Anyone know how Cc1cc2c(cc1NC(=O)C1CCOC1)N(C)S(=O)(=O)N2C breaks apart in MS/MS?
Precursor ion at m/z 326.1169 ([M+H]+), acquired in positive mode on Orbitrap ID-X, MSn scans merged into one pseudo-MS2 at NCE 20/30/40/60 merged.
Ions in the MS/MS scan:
- 71.0487;31
- 99.0437;83
- 137.0706;13
- 145.0258;25
- 148.0868;21
- 149.0946;14
- 164.1181;46
- 173.0208;100
- 191.1052;21
- 228.0803;43
- 246.1239;18
- 247.1317;12
- 262.1552;81
- 308.1072;17
- 326.1166;79
